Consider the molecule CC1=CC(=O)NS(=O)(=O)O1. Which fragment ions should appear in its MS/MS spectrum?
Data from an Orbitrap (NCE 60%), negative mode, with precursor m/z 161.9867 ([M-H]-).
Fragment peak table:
(40.019 23)
(41.003 5)
(63.962 4)
(64.019 4)
(65.998 4)
(77.965 100)
(82.029 31)
